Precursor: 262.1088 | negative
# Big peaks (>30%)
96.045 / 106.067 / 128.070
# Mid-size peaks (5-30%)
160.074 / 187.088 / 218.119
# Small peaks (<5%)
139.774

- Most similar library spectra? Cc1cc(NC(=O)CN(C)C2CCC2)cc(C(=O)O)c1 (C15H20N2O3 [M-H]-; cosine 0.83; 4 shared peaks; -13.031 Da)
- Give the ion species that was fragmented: [M-H]-
- What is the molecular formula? C14H17NO4
- Which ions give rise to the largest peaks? 128.070 C6H10NO2-; 106.067 C7H8N-; 96.045 C5H6NO-
- Can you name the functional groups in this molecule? carboxylic acid, amide, methoxy, benzene ring
- Canonical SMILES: COC1CC(C(=O)Nc2ccc(C)c(C(=O)O)c2)C1
- Instrument: Bruker timsTOF Pro 2
- Which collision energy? 40 eV
- Collision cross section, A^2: 174.4
